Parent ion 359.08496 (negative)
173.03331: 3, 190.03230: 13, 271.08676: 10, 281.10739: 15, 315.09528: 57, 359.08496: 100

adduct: [M-H]-
neutral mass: 360.0932
formula: C21H16N2O2S
rdbe: 15
smiles: CC1SC2(C(=O)Nc3ccccc32)N(c2ccc3ccccc3c2)C1=O
instrument: Orbitrap ID-X
collision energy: NCE 20%
